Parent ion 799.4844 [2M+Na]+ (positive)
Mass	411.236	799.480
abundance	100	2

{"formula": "C21H32N4O3", "instrument": "Bruker timsTOF Pro 2", "collision_energy": "20 eV", "ccs": "286.0"}
